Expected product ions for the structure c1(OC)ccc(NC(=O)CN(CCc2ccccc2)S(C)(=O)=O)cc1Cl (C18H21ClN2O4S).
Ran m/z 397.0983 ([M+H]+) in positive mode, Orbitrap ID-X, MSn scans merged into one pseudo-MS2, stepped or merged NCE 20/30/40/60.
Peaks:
105.0696   100 C8H9+ / 212.0739   73 C10H14NO2S+ / 132.0806   58 C9H10N+ / 134.0961   39 C9H12N+
133.0884   25 C9H11N+ / 51.0229   25 / 77.0385   23 C6H5+ / 79.0541   17 C6H7+
